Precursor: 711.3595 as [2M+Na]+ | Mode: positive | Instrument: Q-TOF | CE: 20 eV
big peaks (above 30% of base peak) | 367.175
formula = C18H24N4O3
fragments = 367.175 C18H24N4NaO3+
rdbe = 9
